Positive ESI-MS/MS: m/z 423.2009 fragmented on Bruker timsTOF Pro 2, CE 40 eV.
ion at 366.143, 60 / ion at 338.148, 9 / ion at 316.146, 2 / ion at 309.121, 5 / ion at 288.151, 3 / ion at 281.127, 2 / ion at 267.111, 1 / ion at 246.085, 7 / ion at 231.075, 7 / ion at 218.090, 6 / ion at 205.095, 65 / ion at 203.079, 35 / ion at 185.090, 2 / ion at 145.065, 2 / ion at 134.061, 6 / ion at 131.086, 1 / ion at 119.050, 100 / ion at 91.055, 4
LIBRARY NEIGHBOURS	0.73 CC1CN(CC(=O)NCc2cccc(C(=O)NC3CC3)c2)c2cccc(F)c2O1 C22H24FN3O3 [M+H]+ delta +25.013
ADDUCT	[M+H]+
CANDIDATE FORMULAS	C21H25F3N4O2 (+1.6 ppm), C16H23F5N8 (-7.0 ppm), C14H31N8O3PS (-9.8 ppm); 132 CHNOPSFCl formulas within 10 ppm
FORMULA	C21H25F3N4O2
FRAGMENTS	366.143 C18H19F3N3O2+; 205.095 C9H12F3N2+; 119.050 C8H7O+
SMILES	Cc1nn(CC(F)(F)F)c(C)c1C(C)C(=O)NCc1cccc(C(=O)NC2CC2)c1
